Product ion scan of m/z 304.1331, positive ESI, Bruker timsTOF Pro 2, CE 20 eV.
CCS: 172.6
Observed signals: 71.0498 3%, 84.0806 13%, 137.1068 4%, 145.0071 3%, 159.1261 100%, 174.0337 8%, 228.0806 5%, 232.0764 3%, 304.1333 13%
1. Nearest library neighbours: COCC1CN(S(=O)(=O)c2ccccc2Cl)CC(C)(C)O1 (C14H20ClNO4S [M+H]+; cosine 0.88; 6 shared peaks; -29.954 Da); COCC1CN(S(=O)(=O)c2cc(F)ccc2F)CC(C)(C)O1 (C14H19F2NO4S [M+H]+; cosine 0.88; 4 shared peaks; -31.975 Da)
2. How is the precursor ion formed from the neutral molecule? [M+H]+
3. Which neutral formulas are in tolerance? C12H21N3O4S (+1.8 ppm), C14H22ClNO4 (+6.9 ppm), C11H24F2NO2PS (+8.2 ppm); 39 CHNOPSFCl formulas within 10 ppm
4. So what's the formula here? C12H21N3O4S
5. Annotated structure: COCC1CN(S(=O)(=O)c2ccnn2C)CC(C)(C)O1
